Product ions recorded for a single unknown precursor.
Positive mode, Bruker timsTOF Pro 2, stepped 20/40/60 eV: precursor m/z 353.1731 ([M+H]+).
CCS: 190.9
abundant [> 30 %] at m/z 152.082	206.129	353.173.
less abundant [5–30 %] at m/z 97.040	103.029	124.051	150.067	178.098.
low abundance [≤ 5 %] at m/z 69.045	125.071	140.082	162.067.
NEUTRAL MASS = 352.1648
PRECURSOR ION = C18H21N6O2+
FRAGMENTS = 206.129 C11H16N3O+; 152.082 C7H10N3O+; 124.051 C5H6N3O+
FORMULA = C18H20N6O2
GROUPS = amide, aniline nitrogen, nitrile, pyridine, piperidine
SMILES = CCn1ccnc(N2CCC(NC(=O)c3ccc(C#N)cn3)CC2)c1=O
